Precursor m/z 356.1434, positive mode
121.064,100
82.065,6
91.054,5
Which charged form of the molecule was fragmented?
[M+H]+
Theoretical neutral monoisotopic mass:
355.1354
What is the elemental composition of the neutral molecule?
C19H21N3O2S
Connectivity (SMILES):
COc1cccc(CN2CCC(c3nnc(-c4ccsc4)o3)CC2)c1
MS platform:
Orbitrap ID-X
Energy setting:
NCE 45%
